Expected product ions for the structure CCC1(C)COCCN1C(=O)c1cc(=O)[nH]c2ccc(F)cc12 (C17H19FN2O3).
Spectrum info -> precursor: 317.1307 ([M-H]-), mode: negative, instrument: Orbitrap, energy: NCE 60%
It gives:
(41.998 3) [CNO-];
(44.998 3);
(84.008 2) [C3H2NO2-];
(134.041 6) [C8H5FN-];
(142.029 80) [C9H4NO-];
(161.028 3);
(162.035 100);
(317.130 3) [C17H18FN2O3-]
